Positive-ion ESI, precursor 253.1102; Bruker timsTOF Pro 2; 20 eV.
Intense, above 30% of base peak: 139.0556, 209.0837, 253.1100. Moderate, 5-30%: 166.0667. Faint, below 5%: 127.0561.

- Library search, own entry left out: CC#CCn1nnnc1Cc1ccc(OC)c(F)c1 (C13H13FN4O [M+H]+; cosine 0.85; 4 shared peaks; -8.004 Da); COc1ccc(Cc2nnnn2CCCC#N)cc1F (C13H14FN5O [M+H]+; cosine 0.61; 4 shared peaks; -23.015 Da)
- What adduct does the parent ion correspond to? [M+H]+
- Formula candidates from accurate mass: C11H13FN4O2 (+2.7 ppm), C6H14ClFN8 (+6.0 ppm), C12H22Cl2O (-7.3 ppm); 15 CHNOPSFCl formulas within 10 ppm
- Which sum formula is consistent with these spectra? C11H13FN4O2
- Key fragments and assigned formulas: 209.0837 C9H10FN4O+, 139.0556 C8H8FO+, 127.0561 C7H8FO+
- rdbe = 7
- Best-matching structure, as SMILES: COc1ccc(Cc2nnnn2CCO)cc1F
- Exam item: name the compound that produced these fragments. 2-{5-[(3-fluoro-4-methoxyphenyl)methyl]-1H-1,2,3,4-tetrazol-1-yl}ethan-1-ol
